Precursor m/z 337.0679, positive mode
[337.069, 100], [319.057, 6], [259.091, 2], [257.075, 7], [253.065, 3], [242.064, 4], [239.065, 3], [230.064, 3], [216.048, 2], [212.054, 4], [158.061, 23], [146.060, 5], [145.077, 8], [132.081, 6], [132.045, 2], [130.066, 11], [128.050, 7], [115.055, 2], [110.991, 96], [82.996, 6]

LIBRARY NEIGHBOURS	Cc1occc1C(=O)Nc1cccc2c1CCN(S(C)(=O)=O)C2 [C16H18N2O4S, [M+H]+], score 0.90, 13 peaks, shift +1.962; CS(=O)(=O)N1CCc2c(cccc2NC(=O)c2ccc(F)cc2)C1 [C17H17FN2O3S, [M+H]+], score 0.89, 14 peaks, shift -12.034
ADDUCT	[M+H]+
NEUTRAL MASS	336.0602
FORMULA	C15H16N2O3S2
FRAGMENTS	319.057 C15H15N2O2S2+; 257.075 C14H13N2OS+; 158.061 C10H8NO+; 145.077 C9H9N2+; 132.081 C9H10N+; 130.066 C9H8N+; 128.050 C9H6N+; 110.991 C5H3OS+
GROUPS	amide; sulfonamide; benzene ring; thiophene
SMILES	CS(=O)(=O)N1CCc2c(cccc2NC(=O)c2ccsc2)C1
INSTRUMENT	Bruker timsTOF Pro 2
COLLISION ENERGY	20/40/60 eV combined
CCS	172.0
